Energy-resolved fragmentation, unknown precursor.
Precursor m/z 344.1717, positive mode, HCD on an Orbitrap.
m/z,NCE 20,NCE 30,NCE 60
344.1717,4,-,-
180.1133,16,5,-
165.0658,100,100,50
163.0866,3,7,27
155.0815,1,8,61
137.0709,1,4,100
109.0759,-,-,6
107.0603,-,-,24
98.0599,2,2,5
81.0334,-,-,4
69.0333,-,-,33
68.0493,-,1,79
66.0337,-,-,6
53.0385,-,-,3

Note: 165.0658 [C8H9N2O2+] is the top peak at low CE, replaced by 137.0709 [C7H9N2O+] once the energy is high.
Which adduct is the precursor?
[M+H]+
Peak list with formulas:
180.1133 C9H14N3O+; 165.0658 C8H9N2O2+; 163.0866 C9H11N2O+; 137.0709 C7H9N2O+; 107.0603 C6H7N2+; 69.0333 C4H5O+; 68.0493 C4H6N+
Empirical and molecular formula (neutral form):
C17H21N5O3
Enter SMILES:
Cc1ncn(CC(=O)NCCn2nc(C3CC3)ccc2=O)c(=O)c1C
